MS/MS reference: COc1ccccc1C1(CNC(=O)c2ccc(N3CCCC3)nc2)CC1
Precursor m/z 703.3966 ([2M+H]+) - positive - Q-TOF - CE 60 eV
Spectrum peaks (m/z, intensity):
mass/charge|relative abundance
352.2027|100
175.0878|17
CCS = 269.6
